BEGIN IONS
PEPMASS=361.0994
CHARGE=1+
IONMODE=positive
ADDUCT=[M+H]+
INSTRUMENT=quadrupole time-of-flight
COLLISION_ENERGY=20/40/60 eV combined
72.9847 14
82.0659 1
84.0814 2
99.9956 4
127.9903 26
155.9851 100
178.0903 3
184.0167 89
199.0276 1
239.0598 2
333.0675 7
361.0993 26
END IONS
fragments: 333.0675 C13H18ClN2O4S+; 184.0167 C8H7ClNO2+; 155.9851 C6H3ClNO2+; 127.9903 C5H3ClNO+; 99.9956 C4H3ClN+
neutral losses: C2H4 (ethylene) to 333.0675
formula: C15H21ClN2O4S
smiles: CCOc1ncc(C(=O)N2CCC(S(=O)(=O)CC)CC2)cc1Cl
